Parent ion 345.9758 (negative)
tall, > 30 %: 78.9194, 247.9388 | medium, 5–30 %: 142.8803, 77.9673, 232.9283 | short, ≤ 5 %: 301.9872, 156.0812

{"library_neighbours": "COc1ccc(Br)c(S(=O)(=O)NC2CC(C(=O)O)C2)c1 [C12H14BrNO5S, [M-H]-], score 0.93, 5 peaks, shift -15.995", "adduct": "[M-H]-", "neutral_mass": "346.9827", "formula": "C12H14BrNO4S", "groups": "carboxylic acid, sulfonamide, benzene ring, aryl bromide", "smiles": "Cc1ccc(S(=O)(=O)NC2CC(C(=O)O)C2)c(Br)c1", "instrument": "Bruker timsTOF Pro 2", "collision_energy": "40 eV", "ccs": "166.2"}
